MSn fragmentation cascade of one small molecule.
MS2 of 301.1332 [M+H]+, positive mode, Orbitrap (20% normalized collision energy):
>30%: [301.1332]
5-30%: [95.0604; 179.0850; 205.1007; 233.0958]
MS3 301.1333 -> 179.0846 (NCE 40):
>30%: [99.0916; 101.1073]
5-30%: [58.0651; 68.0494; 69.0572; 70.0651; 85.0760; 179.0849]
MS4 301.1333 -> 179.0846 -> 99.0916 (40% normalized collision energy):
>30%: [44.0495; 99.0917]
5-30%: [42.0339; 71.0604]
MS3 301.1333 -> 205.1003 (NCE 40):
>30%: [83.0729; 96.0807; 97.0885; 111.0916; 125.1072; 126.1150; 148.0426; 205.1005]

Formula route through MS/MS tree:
C12H21N4O3S+ -(C6H6N2O)-> C6H15N2O2S+ -(CH4O2S)-> C5H11N2+
C12H21N4O3S+ -(C4H4N2O)-> C8H17N2O2S+
Top-ranked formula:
C12H20N4O3S
Proposed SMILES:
CC(C(=O)N1CCCN(S(C)(=O)=O)CC1)n1cccn1
